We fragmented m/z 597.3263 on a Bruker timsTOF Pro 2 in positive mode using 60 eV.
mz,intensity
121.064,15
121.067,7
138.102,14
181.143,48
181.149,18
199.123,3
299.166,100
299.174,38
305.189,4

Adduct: [2M+H]+
Formula: C14H20F2N4O
Precursor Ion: C28H41F4N8O2+
Smiles: CC(C)(C)c1nnc2n1CCN(C(=O)C1CC1C(F)F)C2
